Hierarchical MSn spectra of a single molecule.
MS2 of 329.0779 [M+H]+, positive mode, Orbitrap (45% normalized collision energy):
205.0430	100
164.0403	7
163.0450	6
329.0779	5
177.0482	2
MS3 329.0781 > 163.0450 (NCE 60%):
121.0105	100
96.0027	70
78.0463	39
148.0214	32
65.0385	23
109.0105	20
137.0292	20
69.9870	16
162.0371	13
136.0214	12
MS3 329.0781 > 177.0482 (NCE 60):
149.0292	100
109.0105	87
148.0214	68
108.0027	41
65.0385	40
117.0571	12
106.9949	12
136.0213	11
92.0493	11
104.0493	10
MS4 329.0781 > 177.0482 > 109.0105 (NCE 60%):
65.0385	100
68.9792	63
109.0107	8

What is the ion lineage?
C17H17N2OS2+ -(C8H8NOS)-> C9H9NS+
C17H17N2OS2+ -(C8H8OS)-> C9H9N2S+ -(C3H4N2)-> C6H5S+
Q: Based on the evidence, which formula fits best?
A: C17H16N2OS2
Q: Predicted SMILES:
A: Cc1ccc(SCC(=O)Nc2ccc3nc(C)sc3c2)cc1
